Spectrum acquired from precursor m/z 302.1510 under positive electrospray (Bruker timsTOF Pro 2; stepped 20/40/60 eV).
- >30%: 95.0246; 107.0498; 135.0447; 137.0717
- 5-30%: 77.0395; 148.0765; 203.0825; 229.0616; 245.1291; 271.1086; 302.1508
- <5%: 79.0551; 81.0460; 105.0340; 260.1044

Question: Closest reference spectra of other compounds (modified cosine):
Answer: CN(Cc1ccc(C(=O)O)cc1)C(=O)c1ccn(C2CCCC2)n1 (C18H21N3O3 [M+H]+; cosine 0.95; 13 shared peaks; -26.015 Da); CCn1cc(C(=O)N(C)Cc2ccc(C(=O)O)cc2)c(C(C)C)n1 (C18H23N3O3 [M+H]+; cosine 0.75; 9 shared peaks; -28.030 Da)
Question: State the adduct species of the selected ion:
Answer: [M+H]+
Question: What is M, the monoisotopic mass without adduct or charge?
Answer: 301.1426
Question: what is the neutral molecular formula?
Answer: C16H19N3O3
Question: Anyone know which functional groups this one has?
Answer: carboxylic acid; amide; benzene ring; pyrazole
Question: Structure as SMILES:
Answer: C(c1ccc(C(=O)O)cc1)N(C)C(=O)c1ccn(C(C)C)n1
